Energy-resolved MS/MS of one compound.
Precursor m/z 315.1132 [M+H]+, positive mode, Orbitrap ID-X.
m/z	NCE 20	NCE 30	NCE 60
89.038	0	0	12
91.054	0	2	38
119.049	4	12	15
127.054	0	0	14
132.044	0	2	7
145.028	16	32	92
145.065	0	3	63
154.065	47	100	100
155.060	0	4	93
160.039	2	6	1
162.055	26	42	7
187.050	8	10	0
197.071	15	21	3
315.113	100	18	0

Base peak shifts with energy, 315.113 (C20H15N2O2+) first, then 154.065 (C11H8N+) at the top of the ramp.
1. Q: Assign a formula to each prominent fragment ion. 197.071 C12H9N2O+; 162.055 C9H8NO2+; 154.065 C11H8N+; 145.028 C9H5O2+; 127.054 C10H7+; 119.049 C8H7O+; 91.054 C7H7+; 89.038 C7H5+
2. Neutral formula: C20H14N2O2
3. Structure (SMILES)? c1ccc(C=NNC(=O)c2cc3ccccc3o2)c2ccccc12
4. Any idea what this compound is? N'-(1-naphthylmethylene)-1-benzofuran-2-carbohydrazide
